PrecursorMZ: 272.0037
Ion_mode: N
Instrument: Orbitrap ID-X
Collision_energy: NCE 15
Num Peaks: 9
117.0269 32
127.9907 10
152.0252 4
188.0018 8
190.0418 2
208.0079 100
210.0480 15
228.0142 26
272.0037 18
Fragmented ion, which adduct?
[M-H]-
Q: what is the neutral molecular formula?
C10H6ClF2N3O2
Which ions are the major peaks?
228.0142 C9H5ClF2N3-, 208.0079 C9H4ClFN3-, 188.0018 C9H3ClN3-, 117.0269 C4H3F2N2-
Which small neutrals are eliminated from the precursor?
CO2 (carbon dioxide) to 228.0142
Annotated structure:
O=C(O)c1cnn(-c2ncccc2Cl)c1C(F)F
